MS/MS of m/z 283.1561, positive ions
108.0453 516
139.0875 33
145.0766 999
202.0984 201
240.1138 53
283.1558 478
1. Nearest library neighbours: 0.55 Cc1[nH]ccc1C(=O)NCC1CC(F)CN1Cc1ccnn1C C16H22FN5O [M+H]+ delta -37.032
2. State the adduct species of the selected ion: [M+H]+
3. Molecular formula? C16H18N4O
4. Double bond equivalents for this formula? 10
5. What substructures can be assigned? amide; benzene ring; imidazole
6. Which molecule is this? N-[2-(1H-1,3-benzodiazol-2-yl)ethyl]-N,1-dimethyl-1H-pyrrole-2-carboxamide
7. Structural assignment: CN(CCc1nc2ccccc2[nH]1)C(=O)c1cccn1C
8. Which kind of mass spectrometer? Bruker timsTOF Pro 2
9. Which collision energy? 20 eV
10. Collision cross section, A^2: 166.6
